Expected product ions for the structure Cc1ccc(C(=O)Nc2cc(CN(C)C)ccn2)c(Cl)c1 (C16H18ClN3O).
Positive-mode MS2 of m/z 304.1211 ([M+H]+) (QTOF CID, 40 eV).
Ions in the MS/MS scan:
mz <- c(125.016, 153.011, 224.095, 229.053, 247.064)
intensity <- c(17, 100, 2, 8, 3)
CCS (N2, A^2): 173.5
